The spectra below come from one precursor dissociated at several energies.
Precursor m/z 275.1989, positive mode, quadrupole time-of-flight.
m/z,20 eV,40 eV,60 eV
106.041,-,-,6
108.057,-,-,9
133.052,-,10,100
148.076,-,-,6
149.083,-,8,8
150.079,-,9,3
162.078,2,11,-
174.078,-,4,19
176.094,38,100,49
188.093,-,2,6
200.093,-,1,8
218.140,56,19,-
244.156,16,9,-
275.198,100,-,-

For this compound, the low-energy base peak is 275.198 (C14H23N6+) and the high-energy base peak is 133.052 (C6H5N4+).
{"adduct": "[M+H]+", "fragments": "244.156 C13H18N5+, 218.140 C11H16N5+, 176.094 C8H10N5+, 174.078 C8H8N5+, 162.078 C7H8N5+, 133.052 C6H5N4+", "formula": "C14H22N6", "smiles": "CC(C)C1CN(C)CCN1c1ncnc2c1cnn2C", "name": "4-methyl-1-{1-methyl-1H-pyrazolo[3,4-d]pyrimidin-4-yl}-2-(propan-2-yl)piperazine"}
